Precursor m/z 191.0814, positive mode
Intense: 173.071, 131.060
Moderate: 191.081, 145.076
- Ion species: [M+H]+
- Monoisotopic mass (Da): 190.0742
- what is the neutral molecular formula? C10H10N2O2
- Can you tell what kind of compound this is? Benzimidazoles
- Annotated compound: Procodazole
- What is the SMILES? O=C(O)CCc1nc2ccccc2[nH]1
- Instrument: Orbitrap ID-X
- Which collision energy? NCE 30
